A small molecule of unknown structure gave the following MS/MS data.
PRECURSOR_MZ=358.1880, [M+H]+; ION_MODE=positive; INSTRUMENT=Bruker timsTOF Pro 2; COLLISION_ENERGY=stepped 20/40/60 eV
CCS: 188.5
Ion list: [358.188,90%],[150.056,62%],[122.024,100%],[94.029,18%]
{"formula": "C18H23N5O3", "smiles": "CCOc1ccc(C(=O)N2CCC(c3cc(O)nc(N(C)C)n3)C2)cn1"}
